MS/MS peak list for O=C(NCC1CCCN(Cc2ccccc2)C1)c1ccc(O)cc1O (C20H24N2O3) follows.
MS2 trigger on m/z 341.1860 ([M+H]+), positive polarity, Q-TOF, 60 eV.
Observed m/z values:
Strong (30-100%): 91.0549. Medium (5-30%): 137.0238 81.0342. Weak (0-5%): 65.0391 109.0295.
